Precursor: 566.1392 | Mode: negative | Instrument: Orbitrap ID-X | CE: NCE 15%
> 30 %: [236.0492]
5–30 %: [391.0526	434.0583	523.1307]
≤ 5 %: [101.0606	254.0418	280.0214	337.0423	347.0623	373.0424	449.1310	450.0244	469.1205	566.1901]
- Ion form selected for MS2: [M-H]-
- What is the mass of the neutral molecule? 567.1458
- Possible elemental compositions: C17H26ClF4N7O8 (-0.5 ppm), C23H29N5O8S2 (+1.3 ppm), C24H22F5N7O2S (-2.0 ppm), C20H27F2N5O10S (+3.2 ppm), C24H32Cl2FNO9 (+4.7 ppm); 324 CHNOPSFCl formulas within 5 ppm
- Chemical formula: C23H29N5O8S2
- Peak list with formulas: 523.1307 C22H27N4O7S2-; 434.0583 C17H16N5O5S2-; 101.0606 C5H9O2-
- Annotated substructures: ester, amide, lactam, carbamate, thioether, thiazole
- Which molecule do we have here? Cefcapene pivoxil
- Canonical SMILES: CCC=C(C(=O)NC1C(=O)N2C(C(=O)OCOC(=O)C(C)(C)C)=C(COC(N)=O)CSC12)c1csc(N)n1
